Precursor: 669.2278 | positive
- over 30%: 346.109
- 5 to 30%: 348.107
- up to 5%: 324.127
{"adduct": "[2M+Na]+", "neutral_mass": "323.1191", "formula": "C16H21NO4S", "fragments": "346.109 C16H21NNaO4S+", "instrument": "Bruker timsTOF Pro 2", "collision_energy": "40 eV", "ccs": "249.0"}
